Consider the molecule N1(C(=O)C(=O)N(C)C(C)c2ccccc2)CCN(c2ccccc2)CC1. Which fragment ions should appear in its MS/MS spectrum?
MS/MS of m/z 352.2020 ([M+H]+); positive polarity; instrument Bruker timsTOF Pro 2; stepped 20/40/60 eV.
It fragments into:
**Tall (>30%)** 105.070 [C8H9+]; 248.140 [C13H18N3O2+]
**Medium (5-30%)** 77.039 [C6H5+]; 79.055 [C6H7+]; 103.055 [C8H7+]; 120.081 [C8H10N+]; 148.076 [C9H10NO+]; 189.103 [C11H13N2O+]; 205.098 [C11H13N2O2+]
**Short (<5%)** 98.060 [C5H8NO+]; 118.065 [C8H8N+]; 119.073 [C8H9N+]; 129.066 [C5H9N2O2+]; 146.097 [C10H12N+]; 155.082 [C7H11N2O2+]; 160.100 [C10H12N2+]; 163.123 [C10H15N2+]; 246.125 [C13H16N3O2+]
